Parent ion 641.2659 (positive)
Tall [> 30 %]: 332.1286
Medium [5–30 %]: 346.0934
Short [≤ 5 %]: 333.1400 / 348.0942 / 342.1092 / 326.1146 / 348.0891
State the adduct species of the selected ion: [2M+Na]+
Monoisotopic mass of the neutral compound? 309.1376
State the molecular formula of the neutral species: C16H20FNO4
Instrument: Bruker timsTOF Pro 2
CE: 20 eV
CCS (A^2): 242.3
